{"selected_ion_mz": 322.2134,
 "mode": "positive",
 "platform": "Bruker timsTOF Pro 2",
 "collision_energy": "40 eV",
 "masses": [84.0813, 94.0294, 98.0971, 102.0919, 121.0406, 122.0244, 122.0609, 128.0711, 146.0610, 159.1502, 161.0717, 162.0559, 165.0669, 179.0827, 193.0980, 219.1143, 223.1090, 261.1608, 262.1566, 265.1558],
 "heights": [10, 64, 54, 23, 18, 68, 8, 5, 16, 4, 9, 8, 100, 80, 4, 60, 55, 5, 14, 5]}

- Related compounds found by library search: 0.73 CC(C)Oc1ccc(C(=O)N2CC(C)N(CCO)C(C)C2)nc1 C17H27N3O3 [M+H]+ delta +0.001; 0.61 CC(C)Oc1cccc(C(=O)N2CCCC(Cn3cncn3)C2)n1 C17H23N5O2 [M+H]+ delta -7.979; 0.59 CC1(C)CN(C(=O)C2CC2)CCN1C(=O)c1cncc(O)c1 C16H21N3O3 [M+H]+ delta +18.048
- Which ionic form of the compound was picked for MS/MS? [M+H]+
- Which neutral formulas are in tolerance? C15H32NO4P (-2.4 ppm), C17H27N3O3 (+2.7 ppm), C15H24FN7 (-5.0 ppm), C14H31N3O3S (-7.7 ppm), C12H25F2N7O (-8.5 ppm); 15 CHNOPSFCl formulas within 10 ppm
- What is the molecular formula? C17H27N3O3
- Major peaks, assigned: 219.1143 C12H15N2O2+, 179.0827 C9H11N2O2+, 165.0669 C8H9N2O2+, 122.0244 C6H4NO2+, 94.0294 C5H4NO+
- Write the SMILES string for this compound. CC(C)Oc1cccnc1C(=O)N1CC(C)N(CCO)C(C)C1
- What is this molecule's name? 2-[(2R,6S)-2,6-dimethyl-4-[3-(propan-2-yloxy)pyridine-2-carbonyl]piperazin-1-yl]ethan-1-ol
